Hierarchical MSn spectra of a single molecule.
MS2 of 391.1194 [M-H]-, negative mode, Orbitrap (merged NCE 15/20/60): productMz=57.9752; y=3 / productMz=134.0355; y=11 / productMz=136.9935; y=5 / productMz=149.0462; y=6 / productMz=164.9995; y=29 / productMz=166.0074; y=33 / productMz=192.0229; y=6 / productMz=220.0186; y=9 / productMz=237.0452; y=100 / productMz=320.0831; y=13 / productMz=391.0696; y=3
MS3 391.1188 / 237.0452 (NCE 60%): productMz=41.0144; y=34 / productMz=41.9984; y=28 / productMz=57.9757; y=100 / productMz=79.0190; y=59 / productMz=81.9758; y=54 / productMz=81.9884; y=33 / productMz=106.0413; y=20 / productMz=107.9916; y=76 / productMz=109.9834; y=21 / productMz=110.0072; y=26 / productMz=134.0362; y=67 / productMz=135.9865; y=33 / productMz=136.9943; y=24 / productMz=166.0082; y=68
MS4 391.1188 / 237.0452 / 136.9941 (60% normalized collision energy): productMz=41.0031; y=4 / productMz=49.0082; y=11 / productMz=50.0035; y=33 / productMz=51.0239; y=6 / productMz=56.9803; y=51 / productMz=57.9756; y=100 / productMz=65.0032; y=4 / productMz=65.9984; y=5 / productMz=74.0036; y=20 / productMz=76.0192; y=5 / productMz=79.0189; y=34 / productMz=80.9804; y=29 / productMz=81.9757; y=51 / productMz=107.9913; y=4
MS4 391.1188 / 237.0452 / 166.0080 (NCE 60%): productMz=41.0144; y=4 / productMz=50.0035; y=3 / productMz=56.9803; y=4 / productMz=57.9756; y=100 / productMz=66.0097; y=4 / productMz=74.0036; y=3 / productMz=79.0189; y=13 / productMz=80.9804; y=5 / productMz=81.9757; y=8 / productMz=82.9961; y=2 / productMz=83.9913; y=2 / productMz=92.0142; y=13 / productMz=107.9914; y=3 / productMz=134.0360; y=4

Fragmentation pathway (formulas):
C16H19N6O4S-, minus C7H10N2O2 gives C9H9N4O2S-, minus C3H5NO gives C6H4N3OS-
FORMULA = C16H20N6O4S
SMILES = CC(Sc1nnc(-c2ccco2)n1CCC(N)=O)C(=O)NC(=O)NC1CC1
